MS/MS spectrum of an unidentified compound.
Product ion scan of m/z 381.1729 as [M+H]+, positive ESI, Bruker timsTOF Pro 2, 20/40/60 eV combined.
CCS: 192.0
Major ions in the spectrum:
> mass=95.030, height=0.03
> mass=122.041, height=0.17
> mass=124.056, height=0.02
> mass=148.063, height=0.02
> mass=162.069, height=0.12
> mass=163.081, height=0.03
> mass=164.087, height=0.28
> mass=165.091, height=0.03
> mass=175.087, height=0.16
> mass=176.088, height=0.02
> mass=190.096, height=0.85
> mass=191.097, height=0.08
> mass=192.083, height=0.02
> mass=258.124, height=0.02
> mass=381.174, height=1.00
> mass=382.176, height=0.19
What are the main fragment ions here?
164.087 C10H11FN+; 163.081 C10H10FN+; 122.041 C7H5FN+
Which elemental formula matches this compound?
C21H21FN4O2
double_bond_equivalents:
13
Connectivity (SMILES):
Cc1cc(=O)c(-c2noc(C3CCN(c4ccccc4F)C3)n2)c2n1CCC2
